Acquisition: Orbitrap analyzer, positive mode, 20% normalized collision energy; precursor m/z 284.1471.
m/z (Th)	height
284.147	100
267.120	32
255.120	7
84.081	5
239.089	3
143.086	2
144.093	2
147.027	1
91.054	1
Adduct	[M+H]+
Neutral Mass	283.1395
Diagnostic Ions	84.081 = tetrahydropyridinium (piperidine type)
Formula	C18H21NS
Rdbe	9
Smiles	Cc1ccc(Sc2ccccc2C2CCNCC2)cc1
Name	Tedatioxetine
